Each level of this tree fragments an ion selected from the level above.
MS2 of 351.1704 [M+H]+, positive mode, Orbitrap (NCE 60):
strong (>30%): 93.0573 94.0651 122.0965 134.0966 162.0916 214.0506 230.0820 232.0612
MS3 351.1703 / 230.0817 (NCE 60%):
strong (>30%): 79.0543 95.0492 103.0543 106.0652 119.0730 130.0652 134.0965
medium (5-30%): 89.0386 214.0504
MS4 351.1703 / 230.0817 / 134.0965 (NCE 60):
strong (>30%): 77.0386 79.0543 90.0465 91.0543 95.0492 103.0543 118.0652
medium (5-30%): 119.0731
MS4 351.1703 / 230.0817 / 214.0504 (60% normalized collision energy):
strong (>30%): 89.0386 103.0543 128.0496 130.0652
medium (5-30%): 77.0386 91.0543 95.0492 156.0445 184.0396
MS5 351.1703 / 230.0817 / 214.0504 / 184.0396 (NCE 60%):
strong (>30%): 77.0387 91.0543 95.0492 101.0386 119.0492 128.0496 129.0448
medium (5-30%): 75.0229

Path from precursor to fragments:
C21H23N2O3+, minus C8H11N gives C13H12NO3+, minus CH4 gives C12H8NO3+, minus CH2O gives C11H6NO2+
formula: C21H22N2O3
class: Anilides
smiles: CCN(C(=O)c1c(O)c2c(CC)cccc2n(C)c1=O)c1ccccc1
name: Paquinimod
